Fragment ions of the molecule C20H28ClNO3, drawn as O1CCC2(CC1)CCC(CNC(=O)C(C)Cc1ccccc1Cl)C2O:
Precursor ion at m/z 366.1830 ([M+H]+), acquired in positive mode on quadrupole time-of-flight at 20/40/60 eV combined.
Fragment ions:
mz 107.086 intens 11 <C8H11+> / mz 125.016 intens 100 <C7H6Cl+> / mz 151.113 intens 19 <C10H15O+> / mz 153.047 intens 25 <C9H10Cl+> / mz 168.139 intens 21 <C10H18NO+> / mz 198.069 intens 21 <C10H13ClNO+> / mz 348.173 intens 64 <C20H27ClNO2+> / mz 366.184 intens 33 <C20H29ClNO3+>
Collision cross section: 183.6
